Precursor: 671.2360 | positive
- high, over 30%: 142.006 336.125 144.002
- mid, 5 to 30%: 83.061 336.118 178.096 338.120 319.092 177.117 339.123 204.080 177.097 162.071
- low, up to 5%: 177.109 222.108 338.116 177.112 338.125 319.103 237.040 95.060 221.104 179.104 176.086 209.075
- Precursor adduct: [2M+H]+
- Computed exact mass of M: 335.1149
- Elemental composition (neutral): C15H18ClN5O2
- Ion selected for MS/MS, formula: C30H37Cl2N10O4+
- Which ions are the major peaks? 221.104 C10H13N4O2+; 178.096 C9H12N3O+; 142.006 C6H5ClNO+; 95.060 C5H7N2+; 83.061 C4H7N2+
- What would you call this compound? 4-chloro-1-methyl-N-[(2R,3R)-2-(1-methyl-1H-imidazol-5-yl)-6-oxopiperidin-3-yl]-1H-pyrrole-2-carboxamide
- Write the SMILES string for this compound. Cn1cc(Cl)cc1C(=O)NC1CCC(=O)NC1c1cncn1C
- Instrument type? Bruker timsTOF Pro 2
- CE: 60 eV
